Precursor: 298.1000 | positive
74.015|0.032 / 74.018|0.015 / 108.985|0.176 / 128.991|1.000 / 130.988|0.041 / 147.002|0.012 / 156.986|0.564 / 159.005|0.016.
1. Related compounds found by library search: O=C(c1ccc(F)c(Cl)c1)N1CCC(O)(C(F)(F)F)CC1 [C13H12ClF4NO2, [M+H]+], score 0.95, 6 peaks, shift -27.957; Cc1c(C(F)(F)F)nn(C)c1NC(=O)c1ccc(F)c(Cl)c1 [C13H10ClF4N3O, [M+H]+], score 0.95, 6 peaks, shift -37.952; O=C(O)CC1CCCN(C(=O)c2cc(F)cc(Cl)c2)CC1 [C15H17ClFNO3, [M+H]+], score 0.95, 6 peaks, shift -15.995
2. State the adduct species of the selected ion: [M+H]+
3. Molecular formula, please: C15H17ClFNO2
4. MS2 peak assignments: 156.986 C7H3ClFO+, 128.991 C6H3ClF+, 74.015 C6H2+
5. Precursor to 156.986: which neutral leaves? C8H15NO
6. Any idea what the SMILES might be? O=C(c1cc(Cl)ccc1F)N1CCC(C2(O)CC2)CC1
7. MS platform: Bruker timsTOF Pro 2
8. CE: 60 eV
9. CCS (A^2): 166.8
